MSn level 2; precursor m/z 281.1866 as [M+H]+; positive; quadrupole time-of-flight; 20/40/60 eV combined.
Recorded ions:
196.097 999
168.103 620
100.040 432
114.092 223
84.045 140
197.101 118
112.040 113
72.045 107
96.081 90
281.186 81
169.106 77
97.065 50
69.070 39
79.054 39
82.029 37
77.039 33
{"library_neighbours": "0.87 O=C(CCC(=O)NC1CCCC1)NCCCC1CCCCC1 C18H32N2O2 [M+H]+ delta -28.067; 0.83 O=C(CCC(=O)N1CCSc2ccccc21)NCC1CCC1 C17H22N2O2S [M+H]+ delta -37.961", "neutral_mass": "280.1787", "candidate_formulas": "C8H24N8OS (-0.2 ppm), C12H25FN2O4 (-1.8 ppm), C15H24N2O3 (+2.3 ppm), C15H24F4 (-7.5 ppm); 13 CHNOPSFCl formulas within 10 ppm", "formula": "C15H24N2O3", "fragments": "196.097 C10H14NO3+, 168.103 C9H14NO2+, 114.092 C6H12NO+, 112.040 C5H6NO2+, 100.040 C4H6NO2+, 96.081 C6H10N+, 84.045 C4H6NO+, 72.045 C3H6NO+", "smiles": "O=C(CCC(=O)N1CC(O)(C2CC2)C1)NC1CCCC1"}
